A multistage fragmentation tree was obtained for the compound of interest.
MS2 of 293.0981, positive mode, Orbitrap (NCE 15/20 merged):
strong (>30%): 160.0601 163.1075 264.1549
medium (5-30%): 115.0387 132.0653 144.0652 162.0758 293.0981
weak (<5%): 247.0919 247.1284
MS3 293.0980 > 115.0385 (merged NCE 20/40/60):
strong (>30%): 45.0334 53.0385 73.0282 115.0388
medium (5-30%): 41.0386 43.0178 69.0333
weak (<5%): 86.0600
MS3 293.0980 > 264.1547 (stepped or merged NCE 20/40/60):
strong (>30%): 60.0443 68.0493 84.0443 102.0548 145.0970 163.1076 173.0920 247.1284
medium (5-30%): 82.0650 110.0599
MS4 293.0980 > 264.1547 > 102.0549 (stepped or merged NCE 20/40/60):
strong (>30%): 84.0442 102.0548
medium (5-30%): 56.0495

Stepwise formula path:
C10H17N2O8+ -(C5H10N2O5)-> C5H7O3+
Adduct: [M+H]+
Formula: C10H16N2O8
Class: Organic acids and derivatives > Carboxylic acids and derivatives > Tetracarboxylic acids and derivatives
Np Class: Amino acids and Peptides > Small peptides
Name: EDTA
Smiles: C(C(=O)O)N(CCN(CC(=O)O)CC(=O)O)CC(=O)O
Reported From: Perilla frutescens, Microcystis aeruginosa
